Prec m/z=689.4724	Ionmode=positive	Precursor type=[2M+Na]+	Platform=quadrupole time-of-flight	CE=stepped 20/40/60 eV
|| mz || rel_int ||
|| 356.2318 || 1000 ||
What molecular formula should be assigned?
C19H31N3O2
Sum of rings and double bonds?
6
